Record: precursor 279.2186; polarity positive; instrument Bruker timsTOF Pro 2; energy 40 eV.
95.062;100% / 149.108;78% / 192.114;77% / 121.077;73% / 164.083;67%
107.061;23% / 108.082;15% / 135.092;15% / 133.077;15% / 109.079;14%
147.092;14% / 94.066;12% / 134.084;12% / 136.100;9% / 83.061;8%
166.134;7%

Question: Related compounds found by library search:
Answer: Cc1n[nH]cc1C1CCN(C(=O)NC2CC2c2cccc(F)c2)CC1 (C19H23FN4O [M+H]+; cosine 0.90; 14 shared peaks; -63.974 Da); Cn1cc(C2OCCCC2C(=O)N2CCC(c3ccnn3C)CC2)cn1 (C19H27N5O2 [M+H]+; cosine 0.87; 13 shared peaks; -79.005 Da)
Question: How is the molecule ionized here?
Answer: [M+H]+
Question: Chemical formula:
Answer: C15H26N4O
Question: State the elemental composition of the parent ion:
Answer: C15H27N4O+
Question: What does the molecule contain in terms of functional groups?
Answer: urea, piperidine, pyrazole
Question: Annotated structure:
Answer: CCN(C(=O)N1CCC(c2ccnn2C)CC1)C(C)C
